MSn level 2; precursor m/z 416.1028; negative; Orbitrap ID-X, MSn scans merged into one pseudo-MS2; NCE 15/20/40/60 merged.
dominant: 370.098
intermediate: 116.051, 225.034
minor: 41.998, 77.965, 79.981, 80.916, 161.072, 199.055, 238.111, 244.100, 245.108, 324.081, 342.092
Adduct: [M+HCOO]-
Neutral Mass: 371.1052
Precursor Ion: C18H18N5O5S-
Fragments: 370.098 C17H16N5O3S-; 225.034 C9H9N2O3S-; 116.051 C8H6N-
Neutral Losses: CH2O2 (formic acid from the adduct) to 370.098
Formula: C17H17N5O3S
Rdbe: 12
Groups: amide; sulfonamide; benzene ring
Smiles: Cc1cc(S(N)(=O)=O)cc(NC(=O)c2cccc(-n3ccnn3)c2)c1C
